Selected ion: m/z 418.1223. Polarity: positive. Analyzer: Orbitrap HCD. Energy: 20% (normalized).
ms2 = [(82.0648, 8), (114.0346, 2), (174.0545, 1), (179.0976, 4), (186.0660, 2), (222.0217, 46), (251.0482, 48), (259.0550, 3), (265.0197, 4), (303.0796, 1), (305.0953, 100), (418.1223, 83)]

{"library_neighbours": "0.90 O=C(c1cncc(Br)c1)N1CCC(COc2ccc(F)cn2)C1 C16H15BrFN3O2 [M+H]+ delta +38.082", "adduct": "[M+H]+", "formula": "C20H20FN3O4S", "fragments": "305.0953 C15H17N2O3S+, 251.0482 C11H11N2O3S+, 222.0217 C10H8NO3S+, 179.0976 C10H12FN2+, 82.0648 C5H8N+", "smiles": "c1(F)ccc(OCC2CCN(S(=O)(=O)c3ccc(-c4coc(C)n4)cc3)C2)nc1"}
